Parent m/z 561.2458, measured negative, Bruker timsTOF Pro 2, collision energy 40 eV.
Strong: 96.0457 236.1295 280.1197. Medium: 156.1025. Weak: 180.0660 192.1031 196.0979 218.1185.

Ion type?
[2M-H]-
Neutral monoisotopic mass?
281.1263
State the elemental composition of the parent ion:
C28H37N2O10-
Peak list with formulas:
280.1197 C14H18NO5-; 236.1295 C13H18NO3-; 96.0457 C5H6NO-
m/z 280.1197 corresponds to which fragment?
C14H18NO5-
Determine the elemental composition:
C14H19NO5
RDB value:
6
Which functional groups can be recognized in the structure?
carboxylic acid, amide, furan
Structure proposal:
CC1CCC(CCC(=O)NCc2ccc(C(=O)O)o2)O1
Name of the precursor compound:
5-{[3-(5-methyloxolan-2-yl)propanamido]methyl}furan-2-carboxylic acid
